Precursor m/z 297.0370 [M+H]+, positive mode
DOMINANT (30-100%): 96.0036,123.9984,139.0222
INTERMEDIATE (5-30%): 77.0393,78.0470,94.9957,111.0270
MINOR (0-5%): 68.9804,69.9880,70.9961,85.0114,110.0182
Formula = C12H12N2O3S2
Fragments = 139.0222 C7H7OS+; 123.9984 C6H4OS+; 111.0270 C6H7S+; 96.0036 C5H4S+; 94.9957 C5H3S+
Smiles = CCc1ccc(C(=O)NCc2nc(C(=O)O)cs2)s1
Instrument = Bruker timsTOF Pro 2
Collision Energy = 60 eV
Ccs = 167.0
